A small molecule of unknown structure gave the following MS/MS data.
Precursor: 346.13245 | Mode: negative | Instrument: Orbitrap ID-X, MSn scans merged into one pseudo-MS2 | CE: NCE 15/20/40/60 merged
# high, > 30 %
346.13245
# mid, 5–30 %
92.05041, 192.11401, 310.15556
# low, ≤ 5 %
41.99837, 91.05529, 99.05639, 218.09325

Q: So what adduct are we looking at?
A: [M+Cl]-
Q: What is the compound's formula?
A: C18H21N3O2
Q: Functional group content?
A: amide, benzene ring, pyridine
Q: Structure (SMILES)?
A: Cc1ccc(C(=O)NCCCNC(=O)Cc2ccccc2)cn1
